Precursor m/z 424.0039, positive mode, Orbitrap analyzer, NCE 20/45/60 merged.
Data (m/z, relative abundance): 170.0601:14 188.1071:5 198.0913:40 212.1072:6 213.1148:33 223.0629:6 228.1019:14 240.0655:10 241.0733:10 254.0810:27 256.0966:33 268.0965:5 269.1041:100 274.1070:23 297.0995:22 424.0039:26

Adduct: [M+H]+
Formula: C17H14INO4
Smiles: CC(C)c1cc2oc(=O)c(I)c(O)c2c(=O)n1-c1ccccc1
